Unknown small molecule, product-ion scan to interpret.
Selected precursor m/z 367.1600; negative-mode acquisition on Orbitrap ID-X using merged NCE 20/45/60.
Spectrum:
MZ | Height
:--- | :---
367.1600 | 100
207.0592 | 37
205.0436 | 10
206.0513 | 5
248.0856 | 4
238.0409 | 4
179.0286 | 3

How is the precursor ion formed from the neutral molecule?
[M-H]-
neutral_monoisotopic_mass:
368.1671
Which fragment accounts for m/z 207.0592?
C10H11N2OS-
Which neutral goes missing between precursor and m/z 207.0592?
C10H12N2
Suggest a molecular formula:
C20H24N4OS
Present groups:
primary amine, tertiary amine, benzene ring, pyrrolidine, thiophene, pyrimidine
Structure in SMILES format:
Cc1sc2nc(C(C)N3CC(N)C(c4ccccc4)C3)[nH]c(=O)c2c1C
